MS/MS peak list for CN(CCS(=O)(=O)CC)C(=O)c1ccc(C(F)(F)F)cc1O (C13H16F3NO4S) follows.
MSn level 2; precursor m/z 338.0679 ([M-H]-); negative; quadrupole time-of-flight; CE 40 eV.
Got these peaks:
63.963 (3%)
93.003 (5%)
121.009 (2%)
141.015 (2%)
161.022 (100%)
218.044 (53%)
244.059 (3%)
CCS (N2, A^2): 167.6
